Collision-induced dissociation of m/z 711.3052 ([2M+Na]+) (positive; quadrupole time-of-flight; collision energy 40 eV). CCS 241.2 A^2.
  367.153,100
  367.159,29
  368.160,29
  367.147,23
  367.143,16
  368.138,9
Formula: C16H20N6O3
Precursor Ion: C32H40N12NaO6+
